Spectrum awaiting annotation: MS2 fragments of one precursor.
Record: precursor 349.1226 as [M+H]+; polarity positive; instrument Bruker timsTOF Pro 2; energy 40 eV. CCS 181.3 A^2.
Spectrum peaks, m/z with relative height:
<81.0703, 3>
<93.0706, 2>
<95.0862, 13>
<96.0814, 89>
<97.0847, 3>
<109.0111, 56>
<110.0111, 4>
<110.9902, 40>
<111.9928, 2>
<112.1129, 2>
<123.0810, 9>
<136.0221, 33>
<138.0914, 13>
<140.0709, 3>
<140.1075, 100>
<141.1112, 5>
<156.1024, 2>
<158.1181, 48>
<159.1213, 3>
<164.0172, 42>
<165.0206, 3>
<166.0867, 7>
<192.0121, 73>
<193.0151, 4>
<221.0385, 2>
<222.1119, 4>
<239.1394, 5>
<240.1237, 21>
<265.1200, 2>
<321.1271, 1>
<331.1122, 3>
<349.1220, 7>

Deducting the [M+H]+ adduct from the precursor gives 349.1226 - 1.0073 = 348.1153 Da.
Even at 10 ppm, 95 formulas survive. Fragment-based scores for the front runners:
C14H21FN2O5S -0.6 ppm, 80%
C10H20N8O2S2 +0.7 ppm, 77%
C17H20N2O4S +2.7 ppm, 93%
C15H22F2N2OS2 +3.3 ppm, 72%
Most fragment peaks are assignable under C17H20N2O4S, so it is kept (+2.7 ppm, RDBE 9).
Fragment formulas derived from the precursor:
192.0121 C9H6NO2S+, loss of C8H15NO2
164.0172 C8H6NOS+, loss of C9H15NO3
158.1181 C8H16NO2+, loss of C9H5NO2S
140.1075 C8H14NO+, loss of C9H7NO3S
138.0914 C8H12NO+, loss of C9H9NO3S
136.0221 C7H6NS+, loss of C10H15NO4
123.0810 C8H11O+, loss of C9H10N2O3S
96.0814 C6H10N+, loss of C11H11NO4S
95.0862 C7H11+, loss of C10H10N2O4S
Cleavage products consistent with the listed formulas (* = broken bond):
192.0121 *C(=O)Cc1coc(-c2cccs2)n1
164.0172 *Cc1coc(-c2cccs2)n1
158.1181 *N1CCCC(CCC(=O)O)C1
96.0814 *CC1CCCN(*)C1
Hence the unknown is O=C(O)CCC1CCCN(C(=O)Cc2coc(-c3cccs3)n2)C1, corresponding to C17H20N2O4S.
